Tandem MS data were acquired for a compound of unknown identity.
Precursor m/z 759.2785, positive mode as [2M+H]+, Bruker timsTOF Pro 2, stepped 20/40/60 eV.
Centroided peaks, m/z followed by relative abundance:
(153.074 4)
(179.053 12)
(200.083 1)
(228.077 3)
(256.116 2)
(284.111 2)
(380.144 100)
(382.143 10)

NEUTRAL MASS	379.1354
PRECURSOR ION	C42H43N6O4S2+
FRAGMENTS	228.077 C12H10N3O2+, 179.053 C10H11OS+, 153.074 C9H13S+
FORMULA	C21H21N3O2S
RDBE	13
GROUPS	amide; benzene ring; thiophene; pyrimidine
NAME	N-[2-methyl-4-(pyrimidin-2-yloxy)phenyl]-4H,5H,6H,7H,8H-cyclohepta[b]thiophene-2-carboxamide
SMILES	Cc1cc(Oc2ncccn2)ccc1NC(=O)c1cc2c(s1)CCCCC2
